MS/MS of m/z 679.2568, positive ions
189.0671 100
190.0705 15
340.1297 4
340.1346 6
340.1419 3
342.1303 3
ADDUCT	[2M+H]+
NEUTRAL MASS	339.1253
FORMULA	C15H21N3O4S
RDBE	7
GROUPS	amide; sulfone; benzene ring; imidazole
SMILES	CCn1c(=O)[nH]c2ccc(C(=O)N(C)CCS(=O)(=O)CC)cc21
INSTRUMENT	Bruker timsTOF Pro 2
COLLISION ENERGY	40 eV
CCS	245.0
